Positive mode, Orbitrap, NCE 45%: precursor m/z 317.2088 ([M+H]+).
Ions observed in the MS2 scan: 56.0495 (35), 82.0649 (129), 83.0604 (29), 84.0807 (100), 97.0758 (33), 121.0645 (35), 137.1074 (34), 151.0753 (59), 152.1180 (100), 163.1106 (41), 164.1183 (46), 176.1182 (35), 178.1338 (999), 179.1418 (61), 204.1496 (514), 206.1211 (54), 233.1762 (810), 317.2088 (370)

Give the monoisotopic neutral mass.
316.2012
Elemental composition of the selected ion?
C16H25N6O+
Which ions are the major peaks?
233.1762 C13H21N4+, 204.1496 C12H18N3+, 178.1338 C10H16N3+
Determine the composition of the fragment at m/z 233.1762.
C13H21N4+
Mass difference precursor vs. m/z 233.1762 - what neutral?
C3H4N2O
Q: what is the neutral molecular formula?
C16H24N6O
What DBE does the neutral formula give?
8
What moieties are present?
tertiary amine, aniline nitrogen, piperazine, pyrimidine
Elucidated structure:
c1c(N2CCN(Cc3nc(C)no3)CC2)ncnc1C(C)(C)C
